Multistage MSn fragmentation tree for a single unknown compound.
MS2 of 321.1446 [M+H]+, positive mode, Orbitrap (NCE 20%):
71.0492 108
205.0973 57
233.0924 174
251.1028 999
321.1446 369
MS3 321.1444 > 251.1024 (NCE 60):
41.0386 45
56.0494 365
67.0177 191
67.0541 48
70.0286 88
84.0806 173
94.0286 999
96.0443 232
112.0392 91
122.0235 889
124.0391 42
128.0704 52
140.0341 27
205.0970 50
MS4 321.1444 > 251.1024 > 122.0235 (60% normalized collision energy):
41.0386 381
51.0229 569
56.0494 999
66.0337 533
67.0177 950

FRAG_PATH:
C16H21N2O5+ -(C4H6O)-> C12H15N2O4+ -(C6H11NO2)-> C6H4NO2+
{"formula": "C16H20N2O5", "smiles": "O=C(O)C1CCCN(C(=O)c2ccnc(OC3CCOC3)c2)C1"}
